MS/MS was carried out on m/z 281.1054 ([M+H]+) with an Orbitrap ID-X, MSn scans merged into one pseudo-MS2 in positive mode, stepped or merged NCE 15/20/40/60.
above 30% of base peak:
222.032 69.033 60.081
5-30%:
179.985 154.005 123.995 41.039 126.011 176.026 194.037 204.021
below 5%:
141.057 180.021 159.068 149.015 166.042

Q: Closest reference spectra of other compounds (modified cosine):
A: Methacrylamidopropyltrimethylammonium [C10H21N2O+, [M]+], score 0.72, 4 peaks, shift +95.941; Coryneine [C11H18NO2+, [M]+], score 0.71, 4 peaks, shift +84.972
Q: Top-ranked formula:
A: C14H17ClN2O2
Q: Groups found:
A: amide; benzene ring; aryl chloride
Q: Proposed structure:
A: CC(C)NC(=O)c1ccc(Cl)cc1NC(=O)C1CC1
